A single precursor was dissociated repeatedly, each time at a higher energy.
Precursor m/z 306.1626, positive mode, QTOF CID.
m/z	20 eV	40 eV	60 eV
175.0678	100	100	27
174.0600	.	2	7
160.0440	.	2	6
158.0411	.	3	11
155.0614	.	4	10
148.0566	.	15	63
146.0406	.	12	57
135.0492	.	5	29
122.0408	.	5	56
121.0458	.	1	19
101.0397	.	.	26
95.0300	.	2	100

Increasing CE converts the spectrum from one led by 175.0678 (C10H8FN2+) to one led by 95.0300 (C6H4F+).
Adduct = [M+H]+
Formula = C16H20FN3O2
Smiles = OC1(CNCc2cnn(-c3ccc(F)cc3)c2)CCOCC1
